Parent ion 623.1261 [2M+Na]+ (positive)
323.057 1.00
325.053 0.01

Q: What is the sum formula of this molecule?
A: C13H14ClFN2O3
Q: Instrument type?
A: Bruker timsTOF Pro 2
Q: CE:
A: 20/40/60 eV combined
Q: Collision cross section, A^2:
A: 241.4
